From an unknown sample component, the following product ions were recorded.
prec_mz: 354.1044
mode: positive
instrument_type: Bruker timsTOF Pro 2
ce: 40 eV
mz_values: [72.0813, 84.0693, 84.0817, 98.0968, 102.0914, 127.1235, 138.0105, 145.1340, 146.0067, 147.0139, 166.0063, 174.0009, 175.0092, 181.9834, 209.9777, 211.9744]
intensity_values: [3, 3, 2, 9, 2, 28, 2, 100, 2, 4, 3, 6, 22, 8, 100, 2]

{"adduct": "[M+H]+", "formula": "C16H20ClN3O2S", "smiles": "N1(CC(C)O)CCN(C(=O)c2c[nH]cc2-c2ccc(Cl)s2)CC1"}
